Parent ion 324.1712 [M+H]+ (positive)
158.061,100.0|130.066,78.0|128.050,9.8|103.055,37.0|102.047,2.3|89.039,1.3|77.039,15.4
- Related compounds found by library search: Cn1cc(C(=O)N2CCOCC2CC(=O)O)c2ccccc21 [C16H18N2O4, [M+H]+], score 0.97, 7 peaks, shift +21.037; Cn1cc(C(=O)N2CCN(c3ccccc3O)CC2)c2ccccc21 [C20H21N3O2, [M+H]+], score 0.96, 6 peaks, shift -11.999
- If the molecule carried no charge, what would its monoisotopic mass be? 323.1634
- What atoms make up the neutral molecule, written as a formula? C19H21N3O2
- Label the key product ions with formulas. 158.061 C10H8NO+; 130.066 C9H8N+; 77.039 C6H5+
- Diagnostic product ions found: 130.066 = indolylmethyl (quinolinium); 77.039 = phenyl
- Structure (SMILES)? COCCN(Cc1ccccn1)C(=O)c1cn(C)c2ccccc12
- Instrument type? Bruker timsTOF Pro 2
- Collision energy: 60 eV
- CCS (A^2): 176.0
